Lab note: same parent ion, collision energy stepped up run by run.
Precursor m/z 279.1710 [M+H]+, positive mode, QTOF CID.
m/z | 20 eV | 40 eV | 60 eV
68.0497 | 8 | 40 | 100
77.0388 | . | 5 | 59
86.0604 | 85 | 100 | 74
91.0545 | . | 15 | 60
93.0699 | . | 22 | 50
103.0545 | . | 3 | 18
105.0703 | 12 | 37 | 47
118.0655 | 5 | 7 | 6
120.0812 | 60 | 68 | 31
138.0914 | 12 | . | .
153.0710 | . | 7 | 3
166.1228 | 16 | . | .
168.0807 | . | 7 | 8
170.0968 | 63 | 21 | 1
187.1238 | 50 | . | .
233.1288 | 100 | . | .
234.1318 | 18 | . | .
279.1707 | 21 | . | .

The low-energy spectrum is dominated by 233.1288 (C13H17N2O2+), the high-energy spectrum by 68.0497 (C4H6N+).
- Annotate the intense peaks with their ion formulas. 233.1288 C13H17N2O2+; 187.1238 C12H15N2+; 170.0968 C12H12N+; 166.1228 C10H16NO+; 138.0914 C8H12NO+; 120.0812 C8H10N+; 105.0703 C8H9+; 103.0545 C8H7+
- Write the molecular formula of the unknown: C15H22N2O3
- Which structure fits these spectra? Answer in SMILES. CCOCc1ccccc1CNC(=O)C1CC(O)CN1
- Which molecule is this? N-{[2-(ethoxymethyl)phenyl]methyl}-4-hydroxypyrrolidine-2-carboxamide
